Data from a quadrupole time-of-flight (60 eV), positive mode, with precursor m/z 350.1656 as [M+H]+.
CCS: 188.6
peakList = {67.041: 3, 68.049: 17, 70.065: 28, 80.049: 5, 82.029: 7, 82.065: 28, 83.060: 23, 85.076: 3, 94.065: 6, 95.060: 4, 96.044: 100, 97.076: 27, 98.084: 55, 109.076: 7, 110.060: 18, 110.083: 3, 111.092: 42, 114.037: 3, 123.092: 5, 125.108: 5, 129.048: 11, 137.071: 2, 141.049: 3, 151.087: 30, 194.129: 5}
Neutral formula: C16H23N5O2S
Identify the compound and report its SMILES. Cc1cc(CN2CCN(CC(=O)Nc3nc(C)c(C)s3)CC2)on1
